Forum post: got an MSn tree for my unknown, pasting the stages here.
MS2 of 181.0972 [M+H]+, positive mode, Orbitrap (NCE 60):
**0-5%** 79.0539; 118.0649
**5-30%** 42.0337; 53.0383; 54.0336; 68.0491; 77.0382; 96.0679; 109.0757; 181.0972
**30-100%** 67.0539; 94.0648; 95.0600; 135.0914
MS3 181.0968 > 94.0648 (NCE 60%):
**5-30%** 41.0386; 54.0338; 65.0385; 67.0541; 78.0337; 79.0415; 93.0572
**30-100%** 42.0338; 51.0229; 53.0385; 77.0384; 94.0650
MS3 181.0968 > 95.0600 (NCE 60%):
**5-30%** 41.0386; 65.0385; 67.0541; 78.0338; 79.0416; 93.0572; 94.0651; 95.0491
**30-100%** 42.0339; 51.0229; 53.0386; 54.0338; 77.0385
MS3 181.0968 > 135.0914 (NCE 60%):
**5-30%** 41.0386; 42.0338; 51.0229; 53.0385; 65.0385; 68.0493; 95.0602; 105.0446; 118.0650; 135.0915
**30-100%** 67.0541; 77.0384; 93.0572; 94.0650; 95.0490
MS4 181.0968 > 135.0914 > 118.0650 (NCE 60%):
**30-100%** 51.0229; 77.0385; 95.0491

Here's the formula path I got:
C9H13N2O2+ -(C3H5NO2)-> C6H8N+
C9H13N2O2+ -(C4H6O2)-> C5H7N2+
C9H13N2O2+ -(CH2O2)-> C8H11N2+ -(H3N)-> C8H8N+
- So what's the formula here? C9H12N2O2
- Output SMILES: Cc1ncc2n1CCC(C(=O)O)C2
